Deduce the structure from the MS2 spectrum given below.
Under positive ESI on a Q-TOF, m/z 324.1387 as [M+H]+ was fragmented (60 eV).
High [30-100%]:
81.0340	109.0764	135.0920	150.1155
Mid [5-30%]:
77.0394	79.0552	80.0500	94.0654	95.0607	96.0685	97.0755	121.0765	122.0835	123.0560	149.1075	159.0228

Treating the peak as [M+H]+ leaves a neutral of 324.1387 - 1.0073 = 323.1314 Da.
41 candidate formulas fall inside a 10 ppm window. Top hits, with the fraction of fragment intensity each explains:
C10H16F3N7O2 -1.0 ppm, 100%
C15H21N3O3S +3.3 ppm, 100%
C16H14FN7 +6.0 ppm, 100%
Product-ion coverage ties C15H21N3O3S with C16H14FN7; formula assigned as C15H21N3O3S (+3.3 ppm, RDBE 7).
How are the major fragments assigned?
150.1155 C9H14N2+, loss of C6H8NO3S
135.0920 C8H11N2+, loss of C7H11NO3S
109.0764 C6H9N2+, loss of C9H13NO3S
95.0607 C5H7N2+, loss of C10H15NO3S
81.0340 C5H5O+, loss of C10H17N3O2S
These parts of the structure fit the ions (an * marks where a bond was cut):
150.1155 *c1c(C)nn(CCC=C)c1C
109.0764 *Cn1nc(C)c(*)c1C
95.0607 *c1c(C)nn(*)c1C
81.0340 *Cc1ccco1
This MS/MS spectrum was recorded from S(=O)(=O)(c1c(C)nn(CCC=C)c1C)N(C)Cc1ccco1, which has the formula C15H21N3O3S.
